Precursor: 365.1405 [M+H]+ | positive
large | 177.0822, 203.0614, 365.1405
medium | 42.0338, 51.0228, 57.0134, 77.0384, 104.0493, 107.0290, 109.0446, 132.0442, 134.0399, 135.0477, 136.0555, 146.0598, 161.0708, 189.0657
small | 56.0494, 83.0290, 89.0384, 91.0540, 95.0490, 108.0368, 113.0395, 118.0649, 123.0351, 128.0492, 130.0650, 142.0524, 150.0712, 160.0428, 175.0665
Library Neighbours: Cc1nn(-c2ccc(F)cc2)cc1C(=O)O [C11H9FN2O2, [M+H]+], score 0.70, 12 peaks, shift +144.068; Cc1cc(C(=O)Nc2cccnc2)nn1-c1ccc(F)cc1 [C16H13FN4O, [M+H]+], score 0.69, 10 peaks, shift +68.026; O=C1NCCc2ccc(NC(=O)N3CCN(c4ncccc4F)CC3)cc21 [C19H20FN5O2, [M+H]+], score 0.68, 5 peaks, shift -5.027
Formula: C20H17FN4O2
Diagnostic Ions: 109.0446 = fluorobenzyl; 77.0384 = phenyl
Smiles: c1cc(F)ccc1-c1cc(C(=O)Nc2ccc3c(c2)C(=O)NCC3)n(C)n1
Instrument: Orbitrap ID-X, MSn scans merged into one pseudo-MS2
Collision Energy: NCE 20/40/45/60 merged
